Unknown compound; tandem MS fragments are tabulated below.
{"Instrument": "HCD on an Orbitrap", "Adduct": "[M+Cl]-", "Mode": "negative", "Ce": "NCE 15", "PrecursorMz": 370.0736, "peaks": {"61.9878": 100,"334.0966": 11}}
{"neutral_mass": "335.1037", "precursor_ion": "C16H18Cl2N3O3-", "fragments": "334.0966 C16H17ClN3O3-", "neutral_losses": "ClH (hydrogen chloride) to 334.0966", "formula": "C16H18ClN3O3", "rdbe": "9", "groups": "alcohol, urea, benzene ring, aryl chloride", "smiles": "O=C(Nc1cc(-c2cccc(Cl)c2)on1)NC1CCC(O)CC1"}
